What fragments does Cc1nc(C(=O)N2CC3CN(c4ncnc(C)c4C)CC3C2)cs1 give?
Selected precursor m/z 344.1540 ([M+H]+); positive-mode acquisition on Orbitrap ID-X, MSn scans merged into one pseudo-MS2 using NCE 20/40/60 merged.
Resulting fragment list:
53.039 : 3 "C4H5+"
56.979 : 100
66.034 : 3 "C4H4N+"
84.974 : 7
98.006 : 5 "C4H4NS+"
109.076 : 9 "C6H9N2+"
126.001 : 28 "C5H4NOS+"
126.012 : 9
136.087 : 8 "C7H10N3+"
144.011 : 44
174.103 : 7 "C10H12N3+"
344.154 : 56 "C17H22N5OS+"
